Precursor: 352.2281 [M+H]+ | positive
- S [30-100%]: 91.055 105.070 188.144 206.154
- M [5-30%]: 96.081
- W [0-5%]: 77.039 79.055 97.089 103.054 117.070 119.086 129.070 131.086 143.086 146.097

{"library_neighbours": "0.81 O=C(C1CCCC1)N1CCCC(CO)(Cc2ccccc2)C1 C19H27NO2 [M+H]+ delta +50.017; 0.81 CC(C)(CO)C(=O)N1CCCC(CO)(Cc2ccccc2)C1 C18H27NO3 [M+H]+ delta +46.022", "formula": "C23H29NO2", "smiles": "CC(CC(=O)N1CCC(CO)(Cc2ccccc2)CC1)c1ccccc1", "instrument": "Bruker timsTOF Pro 2", "collision_energy": "40 eV", "ccs": "186.9"}
